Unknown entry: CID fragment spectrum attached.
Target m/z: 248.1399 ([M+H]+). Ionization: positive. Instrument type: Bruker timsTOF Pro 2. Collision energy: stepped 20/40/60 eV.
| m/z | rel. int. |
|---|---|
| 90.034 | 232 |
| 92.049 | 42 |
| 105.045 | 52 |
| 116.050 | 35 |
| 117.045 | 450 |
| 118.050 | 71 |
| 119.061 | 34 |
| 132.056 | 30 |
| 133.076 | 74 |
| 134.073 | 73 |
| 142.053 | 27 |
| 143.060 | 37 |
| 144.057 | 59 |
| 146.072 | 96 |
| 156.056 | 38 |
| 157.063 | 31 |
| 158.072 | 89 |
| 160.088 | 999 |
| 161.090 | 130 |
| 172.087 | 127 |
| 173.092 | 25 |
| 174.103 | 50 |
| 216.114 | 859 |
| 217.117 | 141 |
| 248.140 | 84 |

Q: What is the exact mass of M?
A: 247.1321
Q: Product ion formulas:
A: 216.114 C12H14N3O+, 172.087 C10H10N3+, 160.088 C9H10N3+, 158.072 C9H8N3+, 146.072 C8H8N3+, 133.076 C8H9N2+, 117.045 C7H5N2+, 90.034 C6H4N+
Q: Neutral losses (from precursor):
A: CH4O (methanol) to 216.114, C4H8O2 (C4H8O2) to 160.088
Q: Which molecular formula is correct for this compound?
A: C13H17N3O2
Q: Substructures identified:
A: methoxy; aniline nitrogen; nitrile; pyridine; morpholine
Q: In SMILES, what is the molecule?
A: COCC1CN(c2nc(C#N)ccc2C)CCO1
Q: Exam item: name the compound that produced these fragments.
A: 6-[2-(methoxymethyl)morpholin-4-yl]-5-methylpyridine-2-carbonitrile
